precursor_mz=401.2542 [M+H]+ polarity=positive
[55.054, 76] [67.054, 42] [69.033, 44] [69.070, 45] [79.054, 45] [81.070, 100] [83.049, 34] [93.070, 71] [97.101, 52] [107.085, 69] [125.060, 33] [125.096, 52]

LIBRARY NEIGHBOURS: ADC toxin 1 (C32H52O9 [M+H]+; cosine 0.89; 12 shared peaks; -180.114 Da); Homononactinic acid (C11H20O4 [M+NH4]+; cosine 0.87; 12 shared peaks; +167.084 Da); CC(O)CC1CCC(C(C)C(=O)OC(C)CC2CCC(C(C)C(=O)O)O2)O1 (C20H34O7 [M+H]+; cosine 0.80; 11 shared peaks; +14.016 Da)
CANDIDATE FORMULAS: C17H33ClN8O (+0.8 ppm), C21H40Cl2F2 (-1.5 ppm), C21H36O7 (+2.0 ppm), C16H37ClN4O5 (+4.2 ppm); 27 CHNOPSFCl formulas within 5 ppm
FORMULA: C21H36O7
FRAGMENTS: 107.085 C8H11+, 97.101 C7H13+, 93.070 C7H9+, 81.070 C6H9+, 55.054 C4H7+
CLASS: Dicarboxylic acids and derivatives
SMILES: CCC(O)CC1CCC(C(C)C(=O)OC(C)CC2CCC(C(C)C(=O)O)O2)O1
NAME: Bonactin
REPORTED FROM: Streptomyces griseus
INSTRUMENT: Orbitrap ID-X
COLLISION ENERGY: NCE 60%
